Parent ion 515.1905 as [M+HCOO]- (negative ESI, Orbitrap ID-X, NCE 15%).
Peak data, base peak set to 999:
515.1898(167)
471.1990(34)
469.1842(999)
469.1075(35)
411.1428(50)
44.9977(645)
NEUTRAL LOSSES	CO2 (carbon dioxide) to 471.1990, CH2O2 (formic acid from the adduct) to 469.1842
FORMULA	C26H30O8
NAME	Limonin
SMILES	C12(C)CCC3C45COC(=O)CC4OC(C)(C)C5CC(=O)C3(C)C13OC3C(=O)OC2c1ccoc1
MAIN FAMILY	Rutaceae
